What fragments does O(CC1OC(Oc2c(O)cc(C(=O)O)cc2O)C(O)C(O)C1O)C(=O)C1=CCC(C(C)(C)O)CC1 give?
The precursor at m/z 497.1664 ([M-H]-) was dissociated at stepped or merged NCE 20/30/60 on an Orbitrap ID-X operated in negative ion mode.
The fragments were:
497.164	33	C23H29O12-
169.014	999	C7H5O5-
125.024	587	C6H5O3-
